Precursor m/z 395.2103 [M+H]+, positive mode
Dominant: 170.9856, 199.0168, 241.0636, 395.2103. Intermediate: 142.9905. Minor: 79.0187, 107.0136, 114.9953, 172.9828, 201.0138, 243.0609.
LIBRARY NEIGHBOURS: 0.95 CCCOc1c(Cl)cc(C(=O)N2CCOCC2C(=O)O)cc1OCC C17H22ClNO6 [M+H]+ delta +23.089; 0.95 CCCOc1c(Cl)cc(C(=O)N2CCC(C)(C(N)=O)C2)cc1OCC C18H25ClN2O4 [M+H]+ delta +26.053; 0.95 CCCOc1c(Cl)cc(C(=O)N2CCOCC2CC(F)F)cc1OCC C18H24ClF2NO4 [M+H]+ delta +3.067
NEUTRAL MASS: 394.2023
FORMULA: C21H31ClN2O3
FRAGMENTS: 241.0636 C12H14ClO3+
SMILES: CCCOc1c(Cl)cc(C(=O)N2CCC(C3CCNC3)CC2)cc1OCC
NAME: 1-(3-chloro-5-ethoxy-4-propoxybenzoyl)-4-(pyrrolidin-3-yl)piperidine
INSTRUMENT: Bruker timsTOF Pro 2
COLLISION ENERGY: 20/40/60 eV combined
CCS: 203.5
